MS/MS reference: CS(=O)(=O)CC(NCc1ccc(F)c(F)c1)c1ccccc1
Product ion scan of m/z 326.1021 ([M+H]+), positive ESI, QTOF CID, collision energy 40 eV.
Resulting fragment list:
Ion m/z|Intensity|Ion
183.048|75|C9H11O2S+
127.036|269|C7H5F2+
121.065|35|
120.057|36|
104.062|999|C8H8+
103.055|101|C8H7+
91.055|90|
78.047|57|C6H6+
CCS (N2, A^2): 171.5
